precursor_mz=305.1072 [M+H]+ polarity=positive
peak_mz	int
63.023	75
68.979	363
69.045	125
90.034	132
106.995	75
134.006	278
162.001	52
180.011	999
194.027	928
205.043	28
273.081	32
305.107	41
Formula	C14H16N4O2S
Fragments	273.081 C13H13N4OS+; 194.027 C9H8NO2S+; 180.011 C8H6NO2S+; 162.001 C8H4NOS+; 134.006 C7H4NS+; 106.995 C6H3S+; 69.045 C3H5N2+
Smiles	O=C(OC)c1cc2cc(CNCCn3ccnc3)sc2[nH]1
Instrument	Orbitrap ID-X, MSn scans merged into one pseudo-MS2
Collision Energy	NCE 20/30/40/60 merged
